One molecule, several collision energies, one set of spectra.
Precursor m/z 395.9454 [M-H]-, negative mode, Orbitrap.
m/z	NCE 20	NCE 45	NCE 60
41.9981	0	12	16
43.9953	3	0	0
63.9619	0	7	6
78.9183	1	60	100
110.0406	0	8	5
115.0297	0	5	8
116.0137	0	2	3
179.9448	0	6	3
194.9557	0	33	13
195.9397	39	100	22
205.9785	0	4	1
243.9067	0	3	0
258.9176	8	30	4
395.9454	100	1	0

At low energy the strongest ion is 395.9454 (C14H8BrFN3O3S-), but at high energy 78.9183 (Br-) outgrows it.
Question: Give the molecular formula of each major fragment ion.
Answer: 258.9176 C7H4BrN2O2S-; 78.9183 Br-; 41.9981 CNO-
Question: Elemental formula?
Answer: C14H9BrFN3O3S
Question: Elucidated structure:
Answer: N#Cc1cc(Br)cc(S(=O)(=O)NC(=O)Cc2ccc(F)cn2)c1
